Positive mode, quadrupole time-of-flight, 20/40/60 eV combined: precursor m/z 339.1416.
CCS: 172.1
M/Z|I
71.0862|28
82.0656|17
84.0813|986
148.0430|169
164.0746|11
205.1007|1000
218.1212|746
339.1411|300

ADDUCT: [M+H]+
CANDIDATE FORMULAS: C13H26N2O4S2 (+2.7 ppm), C16H22F4OS (+4.7 ppm), C18H21ClF2N2 (-5.4 ppm); 61 CHNOPSFCl formulas within 10 ppm
FORMULA: C13H26N2O4S2
RDBE: 2
SMILES: C(C)(C)(C)CS(=O)(=O)N1CCCC(N2CCCS2(=O)=O)C1
NAME: 2-[1-(2,2-dimethylpropanesulfonyl)piperidin-3-yl]-1lambda6,2-thiazolidine-1,1-dione
